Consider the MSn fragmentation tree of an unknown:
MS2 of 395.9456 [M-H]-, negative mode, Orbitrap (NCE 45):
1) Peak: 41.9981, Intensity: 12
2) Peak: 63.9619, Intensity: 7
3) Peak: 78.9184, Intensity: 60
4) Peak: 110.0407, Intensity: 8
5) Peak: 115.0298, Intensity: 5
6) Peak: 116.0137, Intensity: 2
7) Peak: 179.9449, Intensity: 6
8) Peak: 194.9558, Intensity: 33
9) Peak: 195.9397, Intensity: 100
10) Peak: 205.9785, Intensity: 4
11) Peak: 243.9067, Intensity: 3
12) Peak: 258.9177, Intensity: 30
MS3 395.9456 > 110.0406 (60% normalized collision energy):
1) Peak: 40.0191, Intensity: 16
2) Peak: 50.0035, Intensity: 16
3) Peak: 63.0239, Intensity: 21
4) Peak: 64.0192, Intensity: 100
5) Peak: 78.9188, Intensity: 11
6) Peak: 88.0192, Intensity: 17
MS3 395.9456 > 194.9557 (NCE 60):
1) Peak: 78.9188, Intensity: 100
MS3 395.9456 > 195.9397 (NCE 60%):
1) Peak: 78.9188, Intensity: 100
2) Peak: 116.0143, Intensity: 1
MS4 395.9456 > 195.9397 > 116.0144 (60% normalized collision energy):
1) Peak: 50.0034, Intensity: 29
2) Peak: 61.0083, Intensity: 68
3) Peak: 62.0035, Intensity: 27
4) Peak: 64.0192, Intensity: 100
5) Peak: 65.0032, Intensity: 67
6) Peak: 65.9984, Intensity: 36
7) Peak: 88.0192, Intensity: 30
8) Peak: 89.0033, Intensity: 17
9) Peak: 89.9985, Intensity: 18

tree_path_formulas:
C14H8BrFN3O3S- -(C8H3BrN2O3S)-> C6H5FN-
What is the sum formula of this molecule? C14H9BrFN3O3S
Please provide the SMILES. N#Cc1cc(Br)cc(S(=O)(=O)NC(=O)Cc2ccc(F)cn2)c1
